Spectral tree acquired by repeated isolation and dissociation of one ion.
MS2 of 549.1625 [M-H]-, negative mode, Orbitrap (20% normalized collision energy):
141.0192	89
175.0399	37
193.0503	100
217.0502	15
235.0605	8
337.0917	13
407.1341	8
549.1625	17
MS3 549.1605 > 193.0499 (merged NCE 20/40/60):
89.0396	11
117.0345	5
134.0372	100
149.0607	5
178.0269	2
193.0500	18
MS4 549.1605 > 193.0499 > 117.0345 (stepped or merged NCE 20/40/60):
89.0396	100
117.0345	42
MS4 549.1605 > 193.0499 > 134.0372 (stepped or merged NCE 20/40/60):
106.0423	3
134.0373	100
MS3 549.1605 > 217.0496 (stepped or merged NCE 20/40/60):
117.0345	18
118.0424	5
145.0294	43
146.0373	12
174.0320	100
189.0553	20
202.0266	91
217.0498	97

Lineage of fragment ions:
C26H29O13- -(C16H20O9)-> C10H9O4- -(C2H4O3)-> C8H5O-
C26H29O13- -(C16H20O9)-> C10H9O4- -(C2H3O2)-> C8H6O2-
C26H29O13- -(C14H20O9)-> C12H9O4-
Question: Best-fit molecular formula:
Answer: C26H30O13
Question: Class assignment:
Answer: Hydroxycinnamic acids and derivatives
Question: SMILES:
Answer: C=CC1C(OC2OC(CO)C(O)C(OC(=O)C=Cc3ccc(O)c(OC)c3)C2O)OC=C2C(=O)OCCC21O
